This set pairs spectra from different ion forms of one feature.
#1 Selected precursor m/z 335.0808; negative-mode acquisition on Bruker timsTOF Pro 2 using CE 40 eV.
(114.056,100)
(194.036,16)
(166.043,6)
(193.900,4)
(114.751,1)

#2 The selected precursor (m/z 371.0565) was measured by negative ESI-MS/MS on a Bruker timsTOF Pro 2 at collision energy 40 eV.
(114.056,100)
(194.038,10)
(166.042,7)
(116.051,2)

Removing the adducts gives 336.0881 from 335.0808 as [M-H]-; 336.0871 from 371.0565 as [M+Cl]-.
Q: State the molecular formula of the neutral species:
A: C16H17ClN2O4
Q: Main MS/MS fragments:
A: from the [M-H]- precursor, 194.036 C10H9ClNO-; 166.043 C9H9ClN-; 114.056 C5H8NO2-
Q: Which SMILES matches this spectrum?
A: C1(C(=O)N2CCC(C(=O)O)C2)CCN(c2ccc(Cl)cc2)C1=O
Q: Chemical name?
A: 1-[1-(4-chlorophenyl)-2-oxopyrrolidine-3-carbonyl]pyrrolidine-3-carboxylic acid
